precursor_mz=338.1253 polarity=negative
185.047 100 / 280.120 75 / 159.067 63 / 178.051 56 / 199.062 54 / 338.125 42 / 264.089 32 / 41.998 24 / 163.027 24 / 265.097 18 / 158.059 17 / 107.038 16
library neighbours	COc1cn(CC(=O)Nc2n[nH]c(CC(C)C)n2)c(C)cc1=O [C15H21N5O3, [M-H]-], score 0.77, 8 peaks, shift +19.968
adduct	[M-H]-
neutral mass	339.1331
formula	C17H17N5O3
diagnostic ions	41.998 = cyanate
rdbe	12
smiles	COc1cn(CC(=O)Nc2cccc(-c3ncn[nH]3)c2)c(C)cc1=O
instrument	Orbitrap ID-X, MSn scans merged into one pseudo-MS2
collision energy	merged NCE 20/30/40/60
